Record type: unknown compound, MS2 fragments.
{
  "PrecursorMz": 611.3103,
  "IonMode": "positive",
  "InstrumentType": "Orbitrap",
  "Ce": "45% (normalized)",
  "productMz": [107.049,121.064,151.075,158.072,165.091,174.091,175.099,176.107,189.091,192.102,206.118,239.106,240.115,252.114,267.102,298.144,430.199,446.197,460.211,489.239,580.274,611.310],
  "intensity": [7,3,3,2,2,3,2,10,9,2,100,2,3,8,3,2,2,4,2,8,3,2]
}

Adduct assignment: [M+H]+
Elemental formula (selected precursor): C37H43N2O6+
Ion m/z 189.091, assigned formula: C12H13O2+
Write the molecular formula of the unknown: C37H42N2O6
IHD? 18
Structure, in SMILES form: COc1cc2c(cc1OC)C(Cc1ccc(O)c(Oc3cc4c(cc3OC)CCN(C)C4Cc3ccc(O)cc3)c1)N(C)CC2
Proper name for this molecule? Liensinine
